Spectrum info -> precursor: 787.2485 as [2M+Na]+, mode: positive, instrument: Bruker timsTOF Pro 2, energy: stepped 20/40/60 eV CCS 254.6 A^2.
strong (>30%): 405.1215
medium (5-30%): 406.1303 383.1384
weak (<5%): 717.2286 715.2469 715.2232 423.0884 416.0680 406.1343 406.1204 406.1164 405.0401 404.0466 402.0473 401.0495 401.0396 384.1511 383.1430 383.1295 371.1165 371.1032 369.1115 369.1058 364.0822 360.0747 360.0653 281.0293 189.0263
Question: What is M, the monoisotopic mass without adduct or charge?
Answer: 382.1304
Question: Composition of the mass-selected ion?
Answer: C38H36F8N4NaO4+
Question: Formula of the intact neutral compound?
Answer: C19H18F4N2O2
Question: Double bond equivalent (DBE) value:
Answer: 10
Question: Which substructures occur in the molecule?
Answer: amide; benzene ring; trifluoromethyl; aryl fluoride
Question: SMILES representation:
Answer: CN(Cc1ccc(C(=O)NCC(F)(F)F)cc1)C(=O)Cc1ccccc1F
